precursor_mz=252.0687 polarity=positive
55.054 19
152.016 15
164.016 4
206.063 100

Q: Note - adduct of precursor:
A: [M+H]+
Q: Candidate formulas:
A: C12H13NO3S (-0.8 ppm), C10H7F2N5O (-1.8 ppm), C13H6FN5 (+2.8 ppm), C6H14N5O2PS (+3.4 ppm), C9H11F2NO5 (+3.6 ppm); 10 CHNOPSFCl formulas within 5 ppm
Q: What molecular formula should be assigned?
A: C12H13NO3S
Q: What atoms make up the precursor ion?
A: C12H14NO3S+
Q: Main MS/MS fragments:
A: 206.063 C11H12NOS+, 164.016 C8H6NOS+, 152.016 C7H6NOS+, 55.054 C4H7+
Q: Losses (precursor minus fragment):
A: CH2O2 (formic acid (or H2O + CO)) to 206.063
Q: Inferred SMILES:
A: CC(C)C(C(=O)O)n1sc2ccccc2c1=O
Q: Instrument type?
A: Orbitrap ID-X
Q: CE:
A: 30% (normalized)
